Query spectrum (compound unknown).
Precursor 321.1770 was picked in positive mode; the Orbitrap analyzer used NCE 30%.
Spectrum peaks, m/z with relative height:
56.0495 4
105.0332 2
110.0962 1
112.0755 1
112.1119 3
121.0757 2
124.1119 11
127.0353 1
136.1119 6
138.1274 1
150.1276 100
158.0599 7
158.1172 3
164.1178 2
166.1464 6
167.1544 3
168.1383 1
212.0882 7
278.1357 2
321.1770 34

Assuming [M+H]+, what neutral mass results? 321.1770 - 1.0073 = 320.1697 Da.
formula_candidates=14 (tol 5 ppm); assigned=C18H22F2N2O; error=-0.9 ppm; rdbe=8
Formulas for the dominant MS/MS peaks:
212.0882 C11H12F2NO+, loss of C7H11N
166.1464 C10H18N2+, loss of C8H5F2O
158.0599 C10H8NO+, loss of C8H15F2N
150.1276 C10H16N+, loss of C8H7F2NO
124.1119 C8H14N+, loss of C10H9F2NO
Which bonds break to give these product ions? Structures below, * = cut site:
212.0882 *C1CN(C(=O)Cc2ccc(F)cc2F)C1
166.1464 *N1CC(N2CC3CCCC3C2)C1
150.1276 *CC(C*)N1CC2CCCC2C1
124.1119 *C(*)N1CC2CCCC2C1
It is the C18H22F2N2O compound drawn as O=C(Cc1ccc(F)cc1F)N1CC(N2CC3CCCC3C2)C1.
